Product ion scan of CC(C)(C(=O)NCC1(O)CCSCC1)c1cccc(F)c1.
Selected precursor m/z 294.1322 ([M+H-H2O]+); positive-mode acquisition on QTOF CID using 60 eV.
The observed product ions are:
strong (>30%): 109.0451 [C7H6F+]
medium (5-30%): 77.0387 [C6H5+] 79.0544 [C6H7+] 83.0294 137.0756 [C9H10F+]
weak (<5%): 85.0112 [C4H5S+] 97.0450 [C6H6F+] 113.0421 [C6H9S+]
Ion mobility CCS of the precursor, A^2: 168.3
